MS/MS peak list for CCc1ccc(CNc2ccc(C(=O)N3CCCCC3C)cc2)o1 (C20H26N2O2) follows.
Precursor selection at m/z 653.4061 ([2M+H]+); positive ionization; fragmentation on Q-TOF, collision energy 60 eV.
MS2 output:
327.2074 / 39% = C20H27N2O2+, 228.1026 / 100% = C14H14NO2+, 126.0920 / 11% = C7H12NO+, 120.0451 / 66% = C7H6NO+, 109.0652 / 54% = C7H9O+, 98.0966 / 3% = C6H12N+
Ion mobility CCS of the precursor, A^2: 262.6
